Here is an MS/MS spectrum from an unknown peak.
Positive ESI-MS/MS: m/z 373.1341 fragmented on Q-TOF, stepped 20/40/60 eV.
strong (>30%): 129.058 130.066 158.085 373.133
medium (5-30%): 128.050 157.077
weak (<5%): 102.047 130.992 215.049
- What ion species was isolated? [M+H]+
- Exact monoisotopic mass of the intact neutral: 372.1256
- Parent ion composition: C18H21N4O3S+
- Dominant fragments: 158.085 C10H10N2+; 157.077 C10H9N2+; 130.066 C9H8N+; 129.058 C9H7N+; 128.050 C9H6N+
- Ion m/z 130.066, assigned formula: C9H8N+
- Neutral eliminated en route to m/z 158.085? C8H11N2O3S
- Composition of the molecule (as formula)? C18H20N4O3S
- Total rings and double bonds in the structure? 11
- Which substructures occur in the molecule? aniline nitrogen; sulfonamide; benzene ring; pyridine; pyrazole
- Structure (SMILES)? c1(N(C)S(=O)(=O)c2cnn(C3CCOCC3)c2)ccc2ccccc2n1
